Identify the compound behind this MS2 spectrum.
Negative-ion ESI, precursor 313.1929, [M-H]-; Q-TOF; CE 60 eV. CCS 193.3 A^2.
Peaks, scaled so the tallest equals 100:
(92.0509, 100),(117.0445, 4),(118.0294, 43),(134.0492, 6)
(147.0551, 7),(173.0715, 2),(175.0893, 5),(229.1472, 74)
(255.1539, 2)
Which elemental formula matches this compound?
C19H26N2O2
Functional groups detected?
amide; benzene ring
Structure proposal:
CC1(C)CCCC(C(=O)Nc2ccc(C(=O)NC3CC3)cc2)C1
